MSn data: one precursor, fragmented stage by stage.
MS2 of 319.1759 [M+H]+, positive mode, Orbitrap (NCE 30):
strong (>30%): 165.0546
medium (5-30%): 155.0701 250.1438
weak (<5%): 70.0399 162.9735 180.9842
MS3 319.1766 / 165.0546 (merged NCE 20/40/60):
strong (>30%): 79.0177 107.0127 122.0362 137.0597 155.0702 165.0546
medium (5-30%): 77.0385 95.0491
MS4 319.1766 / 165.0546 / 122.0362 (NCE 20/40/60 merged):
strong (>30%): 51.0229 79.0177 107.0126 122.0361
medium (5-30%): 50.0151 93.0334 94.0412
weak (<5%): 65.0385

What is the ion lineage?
C16H23N4O3+, minus C7H14N4 gives C9H9O3+, minus C2H3O gives C7H6O2+
- Formula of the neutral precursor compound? C16H22N4O3
- Report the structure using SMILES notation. COc1cc(OC)cc(C(=O)NC(Cn2nccn2)C(C)C)c1
